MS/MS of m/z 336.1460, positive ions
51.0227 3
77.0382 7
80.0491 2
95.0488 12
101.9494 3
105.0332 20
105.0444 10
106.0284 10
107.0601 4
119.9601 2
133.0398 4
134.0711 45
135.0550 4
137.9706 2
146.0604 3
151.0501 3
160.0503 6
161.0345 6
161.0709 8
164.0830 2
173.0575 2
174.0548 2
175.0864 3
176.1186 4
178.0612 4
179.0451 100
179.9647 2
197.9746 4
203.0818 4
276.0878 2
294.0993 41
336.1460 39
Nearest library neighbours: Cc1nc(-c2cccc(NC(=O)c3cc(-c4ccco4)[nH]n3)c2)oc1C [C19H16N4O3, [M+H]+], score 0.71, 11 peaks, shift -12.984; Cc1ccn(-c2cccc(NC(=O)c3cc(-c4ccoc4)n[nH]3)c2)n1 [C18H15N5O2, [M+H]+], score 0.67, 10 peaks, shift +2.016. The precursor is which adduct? [M+H]+. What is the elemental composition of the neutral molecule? C18H17N5O2. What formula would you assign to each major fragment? 294.0993 C15H12N5O2+; 178.0612 C8H8N3O2+; 161.0345 C8H5N2O2+; 160.0503 C8H6N3O+; 134.0711 C7H8N3+; 107.0601 C6H7N2+; 105.0444 C6H5N2+; 77.0382 C6H5+. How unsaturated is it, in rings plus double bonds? 13. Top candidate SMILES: CC(C)n1ncc2ccc(NC(=O)c3cc(-c4ccco4)[nH]n3)cc21. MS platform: Orbitrap ID-X. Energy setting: merged NCE 20/30/60.
